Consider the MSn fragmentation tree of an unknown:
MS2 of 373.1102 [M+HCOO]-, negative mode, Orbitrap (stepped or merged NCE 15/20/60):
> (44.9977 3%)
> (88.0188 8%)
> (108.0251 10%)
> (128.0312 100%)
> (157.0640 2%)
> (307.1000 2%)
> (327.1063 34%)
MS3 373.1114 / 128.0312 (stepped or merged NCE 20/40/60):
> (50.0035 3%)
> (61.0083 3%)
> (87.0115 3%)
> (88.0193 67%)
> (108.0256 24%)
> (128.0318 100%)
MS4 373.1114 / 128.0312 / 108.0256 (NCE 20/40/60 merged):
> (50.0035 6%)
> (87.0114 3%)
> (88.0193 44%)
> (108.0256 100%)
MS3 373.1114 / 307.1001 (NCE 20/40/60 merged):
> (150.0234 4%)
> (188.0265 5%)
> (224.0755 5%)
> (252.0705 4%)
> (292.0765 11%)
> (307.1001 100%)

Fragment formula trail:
C18H15F2N4O3-, minus C12H11N3O3 gives C6H4F2N-, minus FH gives C6H3FN-
C18H15F2N4O3-, minus CH3FO2 gives C17H12FN4O-
- What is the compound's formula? C17H14F2N4O
- Best-matching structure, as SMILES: Cn1ncc(NC(=O)Nc2ccc(F)cc2F)c1-c1ccccc1
